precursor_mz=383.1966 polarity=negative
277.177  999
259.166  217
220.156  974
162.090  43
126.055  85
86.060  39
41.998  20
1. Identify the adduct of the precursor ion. [M+Cl]-
2. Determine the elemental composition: C17H28N6O2
3. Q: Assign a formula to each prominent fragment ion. 277.177 C13H21N6O-, 259.166 C13H19N6-, 220.156 C11H18N5-, 86.060 C4H8NO-
4. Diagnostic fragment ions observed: 41.998 = cyanate
5. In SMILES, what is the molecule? CCCC(=O)NCC(=O)Nc1c(C)nc(N2CCN(C)CC2)nc1C
6. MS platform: Orbitrap ID-X
7. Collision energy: NCE 60
